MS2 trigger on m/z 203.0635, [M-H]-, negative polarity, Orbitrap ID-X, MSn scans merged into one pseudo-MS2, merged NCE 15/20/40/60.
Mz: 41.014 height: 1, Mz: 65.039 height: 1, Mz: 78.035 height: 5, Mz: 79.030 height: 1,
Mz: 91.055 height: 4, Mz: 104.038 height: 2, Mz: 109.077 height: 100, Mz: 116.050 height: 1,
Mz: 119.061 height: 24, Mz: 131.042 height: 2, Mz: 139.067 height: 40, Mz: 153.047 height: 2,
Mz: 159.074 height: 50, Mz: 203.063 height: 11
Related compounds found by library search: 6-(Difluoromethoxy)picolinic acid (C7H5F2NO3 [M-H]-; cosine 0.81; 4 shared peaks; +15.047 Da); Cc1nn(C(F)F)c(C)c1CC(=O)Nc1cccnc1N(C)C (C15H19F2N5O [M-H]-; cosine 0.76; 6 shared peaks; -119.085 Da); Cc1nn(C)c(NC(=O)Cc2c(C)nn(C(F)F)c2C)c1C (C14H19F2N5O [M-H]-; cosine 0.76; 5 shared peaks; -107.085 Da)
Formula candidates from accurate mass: C8H10F2N2O2 (-1.3 ppm), C11H9FN2O (+4.3 ppm), C10H14ClFO (-4.6 ppm); 5 CHNOPSFCl formulas within 5 ppm
Formula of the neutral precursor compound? C8H10F2N2O2
Q: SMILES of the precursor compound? Cc1nn(C(F)F)c(C)c1CC(=O)O
